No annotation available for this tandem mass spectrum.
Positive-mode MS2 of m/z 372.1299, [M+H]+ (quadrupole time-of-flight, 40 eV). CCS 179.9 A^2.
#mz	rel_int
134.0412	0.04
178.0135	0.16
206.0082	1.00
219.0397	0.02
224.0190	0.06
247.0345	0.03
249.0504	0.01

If [M+H]+ is correct, the neutral compound is 372.1299 - 1.0073 = 371.1226 Da.
97 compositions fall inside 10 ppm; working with C18H18FN5OS (+2.7 ppm; RDBE 12).
Interpreting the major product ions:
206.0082 C10H5FNOS+, loss of C8H14N4
178.0135 C9H5FNS+, loss of C9H14N4O
Substructures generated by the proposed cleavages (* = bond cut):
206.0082 *C(=O)c1csc(-c2ccccc2F)n1
178.0135 *c1csc(-c2ccccc2F)n1
Confirmed: O=C(c1csc(-c2ccccc2F)n1)N1CCCC(Cn2ccnn2)C1 (C18H18FN5OS).
